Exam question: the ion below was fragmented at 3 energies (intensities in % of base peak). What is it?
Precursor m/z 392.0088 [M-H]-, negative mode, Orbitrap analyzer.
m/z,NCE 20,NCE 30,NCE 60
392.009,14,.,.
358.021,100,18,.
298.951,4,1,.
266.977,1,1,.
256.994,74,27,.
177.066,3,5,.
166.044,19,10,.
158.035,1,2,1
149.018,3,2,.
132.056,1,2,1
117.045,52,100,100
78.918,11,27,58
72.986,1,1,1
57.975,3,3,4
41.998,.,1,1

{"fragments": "256.994 C9H10BrN2O2-; 166.044 C7H8N3S-; 78.918 Br-", "formula": "C16H16BrN3O2S", "smiles": "COc1ccc(CC(=O)NNC(=S)Nc2ccccc2)cc1Br"}
